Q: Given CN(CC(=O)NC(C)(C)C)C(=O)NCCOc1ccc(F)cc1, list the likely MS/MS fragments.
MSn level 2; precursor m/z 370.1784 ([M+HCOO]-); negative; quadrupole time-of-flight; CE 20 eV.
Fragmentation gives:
111.0260 999 C6H4FO-
143.1189 355 C7H15N2O-
324.1730 543 C16H23FN3O3-
